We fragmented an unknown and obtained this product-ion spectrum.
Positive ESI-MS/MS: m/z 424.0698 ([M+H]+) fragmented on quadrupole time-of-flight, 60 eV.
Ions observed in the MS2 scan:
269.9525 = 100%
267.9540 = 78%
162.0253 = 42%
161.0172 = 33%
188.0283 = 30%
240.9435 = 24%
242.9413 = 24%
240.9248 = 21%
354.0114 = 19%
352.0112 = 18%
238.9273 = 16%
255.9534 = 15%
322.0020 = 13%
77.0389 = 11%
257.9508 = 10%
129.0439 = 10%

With [M+H]+ as the ion type, we get M = 424.0698 - 1.0073 = 423.0625.
The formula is C18H22BrN3O2S (+2.2 ppm, RDBE 9).
Going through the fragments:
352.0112 C14H15BrN3OS+, loss of C4H8O
322.0020 C13H13BrN3S+, loss of C5H10O2
267.9540 C9H7BrN3S+, loss of C9H16O2
255.9534 C8H7BrN3S+, loss of C10H16O2
240.9435 C8H6BrN2S+, loss of C10H17NO2
238.9273 C8H4BrN2S+, loss of C10H19NO2
188.0283 C9H6N3S+, loss of C9H17BrO2
162.0253 C8H6N2S+, loss of C10H17BrNO2
161.0172 C8H5N2S+, loss of C10H18BrNO2
These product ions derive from CCOC1CC(O)C12CCN(c1ccc(-c3ccc(Br)s3)nn1)CC2, molecular formula C18H22BrN3O2S.
